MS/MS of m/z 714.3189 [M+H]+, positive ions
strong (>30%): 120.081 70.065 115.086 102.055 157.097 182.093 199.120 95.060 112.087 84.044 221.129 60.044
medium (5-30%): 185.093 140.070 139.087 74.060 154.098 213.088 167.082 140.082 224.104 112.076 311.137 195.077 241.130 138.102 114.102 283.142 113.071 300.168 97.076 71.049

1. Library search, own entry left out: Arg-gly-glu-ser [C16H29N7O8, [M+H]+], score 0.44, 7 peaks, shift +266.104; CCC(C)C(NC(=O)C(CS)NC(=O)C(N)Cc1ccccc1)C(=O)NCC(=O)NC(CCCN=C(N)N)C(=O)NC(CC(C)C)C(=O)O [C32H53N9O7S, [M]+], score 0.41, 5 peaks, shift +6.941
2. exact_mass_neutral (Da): 713.3133
3. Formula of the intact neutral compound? C32H43N9O10
4. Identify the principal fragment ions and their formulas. 157.097 C7H13N2O2+, 120.081 C8H10N+, 115.086 C5H11N2O+, 102.055 C4H8NO2+, 70.065 C4H8N+
5. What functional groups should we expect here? carboxylic acid; amide; alcohol; nitro; guanidine; benzene ring
6. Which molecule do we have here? RETF
7. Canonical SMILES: CC(=O)NC(CCCN=C(N)N)C(=O)NC(CCC(=O)O)C(=O)NC(C(=O)NC(Cc1ccccc1)C(=O)Nc1ccc([N+](=O)[O-])cc1)C(C)O
8. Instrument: Orbitrap ID-X
9. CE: NCE 45
